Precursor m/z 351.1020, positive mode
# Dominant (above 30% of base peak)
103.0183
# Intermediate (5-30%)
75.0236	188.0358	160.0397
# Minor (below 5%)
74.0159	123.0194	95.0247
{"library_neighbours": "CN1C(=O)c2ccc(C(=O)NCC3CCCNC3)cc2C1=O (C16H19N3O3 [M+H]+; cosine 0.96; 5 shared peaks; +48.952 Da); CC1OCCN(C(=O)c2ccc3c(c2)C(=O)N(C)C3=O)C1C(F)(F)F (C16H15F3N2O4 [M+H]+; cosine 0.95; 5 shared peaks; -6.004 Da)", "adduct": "[M+H]+", "formula": "C16H18N2O5S", "precursor_ion": "C16H19N2O5S+", "smiles": "CN1C(=O)c2ccc(C(=O)N3CCCC(S(C)(=O)=O)C3)cc2C1=O", "instrument": "Bruker timsTOF Pro 2", "collision_energy": "60 eV", "ccs": "181.4"}
